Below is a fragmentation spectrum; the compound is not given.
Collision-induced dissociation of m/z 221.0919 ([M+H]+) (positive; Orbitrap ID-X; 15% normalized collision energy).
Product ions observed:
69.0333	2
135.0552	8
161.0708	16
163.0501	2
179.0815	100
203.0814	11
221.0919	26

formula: C11H12N2O3
smiles: CC1CC(=O)Nc2cc(C(=O)O)ccc2N1
